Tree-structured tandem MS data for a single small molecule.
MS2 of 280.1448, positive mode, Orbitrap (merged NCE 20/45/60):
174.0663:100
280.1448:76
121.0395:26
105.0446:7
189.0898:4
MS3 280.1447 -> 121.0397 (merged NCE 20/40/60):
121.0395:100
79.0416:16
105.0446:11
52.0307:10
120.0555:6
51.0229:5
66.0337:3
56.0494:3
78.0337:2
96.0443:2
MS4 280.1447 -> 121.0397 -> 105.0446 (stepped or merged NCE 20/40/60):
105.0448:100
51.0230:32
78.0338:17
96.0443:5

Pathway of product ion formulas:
C17H18N3O+ -(C11H13N)-> C6H5N2O+ -(O)-> C6H5N2+
adduct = [M+H]+
formula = C17H17N3O
smiles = CCC(Cc1ccccc1)c1nc(-c2cccnc2)no1
